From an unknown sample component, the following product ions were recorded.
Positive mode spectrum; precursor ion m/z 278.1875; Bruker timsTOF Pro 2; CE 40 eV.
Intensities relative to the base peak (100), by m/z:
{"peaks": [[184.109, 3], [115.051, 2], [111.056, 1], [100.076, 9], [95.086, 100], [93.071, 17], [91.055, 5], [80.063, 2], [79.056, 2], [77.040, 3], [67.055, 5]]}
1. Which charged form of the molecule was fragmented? [M+H]+
2. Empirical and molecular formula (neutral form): C15H23N3O2
3. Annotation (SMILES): Cc1noc(C2CN(CC3=CCCCC3)CC(C)O2)n1
